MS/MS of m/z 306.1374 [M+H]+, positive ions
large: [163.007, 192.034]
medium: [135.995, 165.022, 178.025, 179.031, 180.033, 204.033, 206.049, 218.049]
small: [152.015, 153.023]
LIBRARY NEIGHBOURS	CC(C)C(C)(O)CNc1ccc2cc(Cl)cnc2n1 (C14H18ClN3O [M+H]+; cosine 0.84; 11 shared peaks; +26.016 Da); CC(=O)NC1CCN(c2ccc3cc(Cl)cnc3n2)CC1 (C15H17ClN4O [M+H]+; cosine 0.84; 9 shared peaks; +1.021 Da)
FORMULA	C16H20ClN3O
SMILES	C1CN(c2ccc3cc(Cl)cnc3n2)CCCC1CCO
NAME	2-[1-(6-chloro-1,8-naphthyridin-2-yl)azepan-4-yl]ethan-1-ol
INSTRUMENT	Bruker timsTOF Pro 2
COLLISION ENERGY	60 eV
CCS	171.0
